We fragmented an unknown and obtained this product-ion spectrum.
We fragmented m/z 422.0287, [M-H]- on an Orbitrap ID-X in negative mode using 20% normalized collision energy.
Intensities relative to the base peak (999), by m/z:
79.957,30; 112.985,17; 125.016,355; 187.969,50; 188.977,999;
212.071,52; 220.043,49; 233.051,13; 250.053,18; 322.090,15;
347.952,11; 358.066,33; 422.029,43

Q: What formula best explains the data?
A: C19H18ClNO4S2
Q: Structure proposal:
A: c1cccc(CS(=O)(=O)Cc2ccc(C(=O)NCCc3cccs3)o2)c1Cl
